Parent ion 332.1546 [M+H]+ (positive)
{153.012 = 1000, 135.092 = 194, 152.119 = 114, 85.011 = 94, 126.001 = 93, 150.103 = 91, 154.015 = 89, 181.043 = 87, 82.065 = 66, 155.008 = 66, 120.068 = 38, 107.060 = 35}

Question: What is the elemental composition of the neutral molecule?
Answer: C16H21N5OS
Question: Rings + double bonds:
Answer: 9
Question: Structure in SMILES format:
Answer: O=C(Nc1nc(C2CCC2)cs1)N1CCC(c2ncc[nH]2)CC1
Question: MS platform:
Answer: Bruker timsTOF Pro 2
Question: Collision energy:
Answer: 60 eV
Question: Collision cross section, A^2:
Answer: 180.8
